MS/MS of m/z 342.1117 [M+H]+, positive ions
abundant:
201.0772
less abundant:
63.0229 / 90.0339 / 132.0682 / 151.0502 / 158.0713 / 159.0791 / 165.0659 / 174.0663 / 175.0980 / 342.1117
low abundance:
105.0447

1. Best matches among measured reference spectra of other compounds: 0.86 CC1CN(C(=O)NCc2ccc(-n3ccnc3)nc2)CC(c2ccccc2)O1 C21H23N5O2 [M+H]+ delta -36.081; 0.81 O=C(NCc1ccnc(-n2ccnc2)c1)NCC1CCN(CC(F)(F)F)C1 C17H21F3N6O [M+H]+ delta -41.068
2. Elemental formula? C17H16ClN5O
3. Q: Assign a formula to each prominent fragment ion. 201.0772 C10H9N4O+, 175.0980 C9H11N4+, 159.0791 C9H9N3+, 132.0682 C8H8N2+, 63.0229 C5H3+
4. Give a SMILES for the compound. O=C(NCc1cccc(Cl)c1)NCc1ccnc(-n2ccnc2)c1
5. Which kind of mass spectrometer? Orbitrap ID-X, MSn scans merged into one pseudo-MS2
6. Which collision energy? NCE 20/40/45/60 merged
